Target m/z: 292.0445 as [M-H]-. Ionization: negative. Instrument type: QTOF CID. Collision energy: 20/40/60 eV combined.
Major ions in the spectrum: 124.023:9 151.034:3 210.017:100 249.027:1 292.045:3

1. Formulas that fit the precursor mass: C10H11N7S2 (+0.1 ppm), C11H14Cl2FN3O (+6.8 ppm), C12H11F4NOS (+6.9 ppm), C11H11ClF3N3O (-8.5 ppm); 50 CHNOPSFCl formulas within 10 ppm
2. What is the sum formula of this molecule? C10H11N7S2
3. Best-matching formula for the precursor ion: C10H10N7S2-
4. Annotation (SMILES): Cc1sc2nc(SCc3nnn[nH]3)nc(N)c2c1C
